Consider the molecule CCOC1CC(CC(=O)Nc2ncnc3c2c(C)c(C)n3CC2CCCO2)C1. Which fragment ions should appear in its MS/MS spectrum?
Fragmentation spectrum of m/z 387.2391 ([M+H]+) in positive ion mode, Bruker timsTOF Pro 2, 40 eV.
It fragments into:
247.1557; 100.0 [C13H19N4O+]
273.1351; 16.0 [C14H17N4O2+]
163.0981; 13.4 [C8H11N4+]
341.1979; 4.9 [C19H25N4O2+]
230.1289; 4.3 [C13H16N3O+]
387.2394; 3.6 [C21H31N4O3+]
189.0775; 3.3 [C9H9N4O+]
97.0653; 2.7 [C6H9O+]
CCS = 200.1
